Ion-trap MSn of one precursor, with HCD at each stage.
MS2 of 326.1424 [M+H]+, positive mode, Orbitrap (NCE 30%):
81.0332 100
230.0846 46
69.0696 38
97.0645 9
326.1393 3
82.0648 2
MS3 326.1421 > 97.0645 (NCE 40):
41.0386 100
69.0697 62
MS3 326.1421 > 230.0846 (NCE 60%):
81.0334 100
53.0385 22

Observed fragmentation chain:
C16H24NO4S+ -(C10H15NO3S)-> C6H9O+
C16H24NO4S+ -(C6H8O)-> C10H16NO3S+
1. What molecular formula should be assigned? C16H23NO4S
2. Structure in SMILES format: O=C(C1CCCC1)N1CCC(S(=O)(=O)Cc2ccco2)CC1
